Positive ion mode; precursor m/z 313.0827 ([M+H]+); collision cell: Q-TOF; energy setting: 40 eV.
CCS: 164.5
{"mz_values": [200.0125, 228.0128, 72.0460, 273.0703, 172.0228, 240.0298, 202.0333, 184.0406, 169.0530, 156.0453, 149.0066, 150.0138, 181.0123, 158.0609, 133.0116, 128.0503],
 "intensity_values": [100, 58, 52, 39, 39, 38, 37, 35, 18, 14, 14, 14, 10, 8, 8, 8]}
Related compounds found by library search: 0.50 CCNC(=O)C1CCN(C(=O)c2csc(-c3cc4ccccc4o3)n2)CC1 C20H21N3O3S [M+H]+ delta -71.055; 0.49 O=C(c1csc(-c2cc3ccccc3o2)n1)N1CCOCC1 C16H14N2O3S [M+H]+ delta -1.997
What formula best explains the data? C14H14F2N2O2S
Main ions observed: 273.0703 C14H13N2O2S+, 240.0298 C11H8F2NOS+, 228.0128 C12H6NO2S+, 72.0460 C3H6NO+
Structure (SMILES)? C(=O)(Cc1nc(-c2ccccc2OC(F)F)cs1)N(C)C
